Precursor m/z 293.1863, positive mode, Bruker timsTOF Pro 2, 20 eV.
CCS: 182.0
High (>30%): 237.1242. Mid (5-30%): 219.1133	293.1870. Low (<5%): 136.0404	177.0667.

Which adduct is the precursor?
[M+H]+
Give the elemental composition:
C16H24N2O3
Which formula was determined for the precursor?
C16H25N2O3+
Fragment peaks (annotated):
237.1242 C12H17N2O3+; 219.1133 C12H15N2O2+; 177.0667 C9H9N2O2+; 136.0404 C7H6NO2+
Determine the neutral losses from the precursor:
C4H8 (butene) to 237.1242
What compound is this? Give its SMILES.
Cc1cc(C(=O)N2CCC(OC(C)(C)C)CC2)cc(O)n1
